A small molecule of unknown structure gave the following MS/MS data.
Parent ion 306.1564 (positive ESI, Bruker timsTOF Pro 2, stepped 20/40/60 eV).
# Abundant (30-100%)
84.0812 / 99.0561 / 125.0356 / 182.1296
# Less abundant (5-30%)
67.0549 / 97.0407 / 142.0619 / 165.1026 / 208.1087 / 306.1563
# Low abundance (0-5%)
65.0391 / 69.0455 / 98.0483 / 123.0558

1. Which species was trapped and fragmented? [M+H]+
2. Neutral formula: C14H19N5O3
3. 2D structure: Cn1cc(OC2CCCC2NC(=O)c2c[nH]c(=O)n2C)cn1
4. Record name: 3-methyl-N-[(1S,2R)-2-[(1-methyl-1H-pyrazol-4-yl)oxy]cyclopentyl]-2-oxo-2,3-dihydro-1H-imidazole-4-carboxamide
